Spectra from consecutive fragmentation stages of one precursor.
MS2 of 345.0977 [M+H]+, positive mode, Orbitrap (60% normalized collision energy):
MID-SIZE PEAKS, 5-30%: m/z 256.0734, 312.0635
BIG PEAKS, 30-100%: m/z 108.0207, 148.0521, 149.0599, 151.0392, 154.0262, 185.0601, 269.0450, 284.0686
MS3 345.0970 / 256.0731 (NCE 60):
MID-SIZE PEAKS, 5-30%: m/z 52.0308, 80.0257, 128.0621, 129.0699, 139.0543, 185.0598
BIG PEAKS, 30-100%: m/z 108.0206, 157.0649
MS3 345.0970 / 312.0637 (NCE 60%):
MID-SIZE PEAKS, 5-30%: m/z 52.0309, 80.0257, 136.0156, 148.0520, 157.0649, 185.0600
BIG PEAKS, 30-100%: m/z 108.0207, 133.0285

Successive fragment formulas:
C18H17O7+, minus C3H5O3 gives C15H12O4+
C18H17O7+, minus CH5O gives C17H12O6+
Question: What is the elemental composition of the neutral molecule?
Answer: C18H16O7
Question: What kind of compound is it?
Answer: O-methylated flavonoids
Question: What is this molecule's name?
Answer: Eupatorin
Question: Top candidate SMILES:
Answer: COc1ccc(-c2cc(=O)c3c(O)c(OC)c(OC)cc3o2)cc1O
